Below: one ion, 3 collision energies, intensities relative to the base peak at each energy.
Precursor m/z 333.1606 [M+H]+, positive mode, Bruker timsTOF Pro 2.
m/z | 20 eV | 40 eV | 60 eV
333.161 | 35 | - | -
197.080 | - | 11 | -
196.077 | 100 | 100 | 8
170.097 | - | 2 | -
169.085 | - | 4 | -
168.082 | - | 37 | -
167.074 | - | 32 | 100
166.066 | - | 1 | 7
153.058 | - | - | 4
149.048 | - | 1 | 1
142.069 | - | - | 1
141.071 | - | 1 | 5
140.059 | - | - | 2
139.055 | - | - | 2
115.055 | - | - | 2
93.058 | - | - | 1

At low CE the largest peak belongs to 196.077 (C13H10NO+); by high CE, 167.074 (C12H9N+) is largest.
{"fragments": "196.077 C13H10NO+; 168.082 C12H10N+; 167.074 C12H9N+", "formula": "C21H20N2O2", "name": "N-(2-methoxy-5-methylphenyl)-2-methyl-3-(pyridin-2-yl)benzamide", "smiles": "c1(C)ccc(OC)c(NC(=O)c2cccc(-c3ccccn3)c2C)c1"}
